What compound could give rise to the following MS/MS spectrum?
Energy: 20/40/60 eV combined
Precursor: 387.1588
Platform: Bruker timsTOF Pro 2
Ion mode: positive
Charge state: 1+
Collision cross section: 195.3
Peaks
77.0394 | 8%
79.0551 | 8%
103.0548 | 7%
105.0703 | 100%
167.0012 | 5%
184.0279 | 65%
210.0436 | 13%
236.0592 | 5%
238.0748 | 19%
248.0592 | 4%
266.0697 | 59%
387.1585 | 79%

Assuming [M+H]+, what neutral mass results? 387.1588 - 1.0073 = 386.1515 Da.
111 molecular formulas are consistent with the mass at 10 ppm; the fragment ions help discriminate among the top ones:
C13H23ClN10S -0.3 ppm, 100%
C17H26N2O6S +0.9 ppm, 100%
C20H23ClN4O2 +1.5 ppm, 100%
Coverage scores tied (C20H23ClN4O2, C13H23ClN10S); formula set to C20H23ClN4O2 (+1.5 ppm, RDBE 11).
Explained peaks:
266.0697 C12H13ClN3O2+, loss of C8H11N
238.0748 C11H13ClN3O+, loss of C9H11NO
210.0436 C9H9ClN3O+, loss of C11H15NO
184.0279 C7H7ClN3O+, loss of C13H17NO
167.0012 C7H4ClN2O+, loss of C13H20N2O
105.0703 C8H9+, loss of C12H15ClN4O2
103.0548 C8H7+, loss of C12H17ClN4O2
79.0551 C6H7+, loss of C14H17ClN4O2
77.0394 C6H5+, loss of C14H19ClN4O2; phenyl
Each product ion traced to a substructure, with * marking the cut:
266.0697 *C(=O)C1CCN(c2ncc(C(N)=O)cc2Cl)CC1
238.0748 *C1CCN(c2ncc(C(N)=O)cc2Cl)CC1
105.0703 *Cc1ccc(C)cc1
103.0548 *Cc1ccc(C)cc1
Identification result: 5-chloro-6-(4-{[(4-methylphenyl)methyl]carbamoyl}piperidin-1-yl)pyridine-3-carboxamide (C20H23ClN4O2) with SMILES Cc1ccc(CNC(=O)C2CCN(c3ncc(C(N)=O)cc3Cl)CC2)cc1.
